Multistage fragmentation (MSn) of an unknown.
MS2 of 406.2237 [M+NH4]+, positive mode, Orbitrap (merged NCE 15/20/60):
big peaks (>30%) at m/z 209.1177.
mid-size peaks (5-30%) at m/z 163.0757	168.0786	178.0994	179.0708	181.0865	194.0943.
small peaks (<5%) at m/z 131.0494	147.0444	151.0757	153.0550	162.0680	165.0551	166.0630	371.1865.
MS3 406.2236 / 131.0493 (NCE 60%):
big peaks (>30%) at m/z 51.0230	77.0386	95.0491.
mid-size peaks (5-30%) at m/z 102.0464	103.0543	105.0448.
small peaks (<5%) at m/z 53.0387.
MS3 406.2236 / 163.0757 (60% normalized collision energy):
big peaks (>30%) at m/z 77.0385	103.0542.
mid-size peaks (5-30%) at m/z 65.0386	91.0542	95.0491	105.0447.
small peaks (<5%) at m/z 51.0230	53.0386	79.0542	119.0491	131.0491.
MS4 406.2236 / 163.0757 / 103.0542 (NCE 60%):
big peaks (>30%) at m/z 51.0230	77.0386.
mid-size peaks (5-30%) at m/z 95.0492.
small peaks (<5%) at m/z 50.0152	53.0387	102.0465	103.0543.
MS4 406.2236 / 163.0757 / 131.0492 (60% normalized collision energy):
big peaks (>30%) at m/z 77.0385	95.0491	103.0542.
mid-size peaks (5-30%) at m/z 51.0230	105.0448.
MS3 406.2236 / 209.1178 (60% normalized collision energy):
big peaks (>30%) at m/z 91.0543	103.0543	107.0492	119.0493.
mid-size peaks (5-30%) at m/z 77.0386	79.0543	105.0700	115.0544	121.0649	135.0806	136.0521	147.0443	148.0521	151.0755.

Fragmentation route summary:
C22H32NO6+, minus C13H25NO5 gives C9H7O+
C22H32NO6+, minus C12H21NO4 gives C10H11O2+, minus C2H4O2 gives C8H7+
C22H32NO6+, minus C12H21NO4 gives C10H11O2+, minus CH4O gives C9H7O+
C22H32NO6+, minus C10H15NO3 gives C12H17O3+
Question: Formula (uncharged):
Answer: C22H28O6
Question: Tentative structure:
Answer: COc1cc(C=CCO)ccc1OC(C)Cc1cc(OC)c(OC)c(OC)c1
